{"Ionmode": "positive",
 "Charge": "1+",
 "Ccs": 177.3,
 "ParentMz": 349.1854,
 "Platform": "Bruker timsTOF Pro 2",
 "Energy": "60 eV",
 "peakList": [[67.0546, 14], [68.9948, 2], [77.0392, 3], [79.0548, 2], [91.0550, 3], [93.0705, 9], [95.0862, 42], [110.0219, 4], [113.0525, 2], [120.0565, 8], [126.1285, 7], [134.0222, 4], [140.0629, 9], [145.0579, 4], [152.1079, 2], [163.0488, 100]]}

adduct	[M+H]+
formula	C15H23F3N4O2
smiles	CN(CC1CCCCC1O)C(=O)NCc1cn(C)nc1C(F)(F)F
